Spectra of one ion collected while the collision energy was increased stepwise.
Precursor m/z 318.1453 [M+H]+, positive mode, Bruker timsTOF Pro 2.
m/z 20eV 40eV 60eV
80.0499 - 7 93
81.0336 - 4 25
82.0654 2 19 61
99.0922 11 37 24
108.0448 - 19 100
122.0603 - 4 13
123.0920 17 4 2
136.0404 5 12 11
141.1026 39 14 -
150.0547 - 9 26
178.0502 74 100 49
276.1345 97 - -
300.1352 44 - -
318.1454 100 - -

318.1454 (C16H20N3O4+) rules the low-energy spectrum, and 108.0448 (C6H6NO+) rules the high-energy one.
1. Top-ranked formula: C16H19N3O4
2. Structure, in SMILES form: CC(=O)Nc1ccc(O)c(C(=O)N2C3CCC2CC(=O)NC3)c1
3. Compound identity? N-(4-hydroxy-3-{4-oxo-3,9-diazabicyclo[4.2.1]nonane-9-carbonyl}phenyl)acetamide
